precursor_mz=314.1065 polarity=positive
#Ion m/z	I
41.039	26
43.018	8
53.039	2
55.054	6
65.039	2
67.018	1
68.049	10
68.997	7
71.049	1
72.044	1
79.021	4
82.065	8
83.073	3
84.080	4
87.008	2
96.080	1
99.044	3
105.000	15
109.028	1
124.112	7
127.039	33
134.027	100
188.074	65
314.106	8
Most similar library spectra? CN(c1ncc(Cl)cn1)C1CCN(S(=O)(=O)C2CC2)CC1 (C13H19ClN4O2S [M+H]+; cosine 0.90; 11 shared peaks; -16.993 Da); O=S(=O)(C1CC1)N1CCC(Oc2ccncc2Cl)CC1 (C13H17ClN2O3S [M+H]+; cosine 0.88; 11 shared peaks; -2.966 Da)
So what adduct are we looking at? [M+H]+
Give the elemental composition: C14H19NO5S
Informative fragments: 84.080 = tetrahydropyridinium (piperidine type)
Structure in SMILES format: Cc1cc(OC2CCN(S(=O)(=O)C3CC3)CC2)cc(=O)o1
MS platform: Orbitrap ID-X, MSn scans merged into one pseudo-MS2
CE: merged NCE 15/20/40/60
